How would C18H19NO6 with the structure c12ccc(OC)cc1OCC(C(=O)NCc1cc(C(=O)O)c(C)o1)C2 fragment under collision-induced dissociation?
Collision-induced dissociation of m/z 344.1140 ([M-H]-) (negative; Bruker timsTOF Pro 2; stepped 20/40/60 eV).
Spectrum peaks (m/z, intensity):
110.0608 100 C6H8NO-
344.1140 76 C18H18NO6-
164.0718 28 C9H10NO2-
206.0816 11 C11H12NO3-
106.0433 7 C7H6O-
122.0600 6 C7H8NO-
163.0765 6 C10H11O2-
300.1270 5 C17H18NO4-
177.0578 5
82.0308 4 C4H4NO-
120.0827 4 C8H10N-
108.0215 3 C6H4O2-
176.0708 3 C10H10NO2-
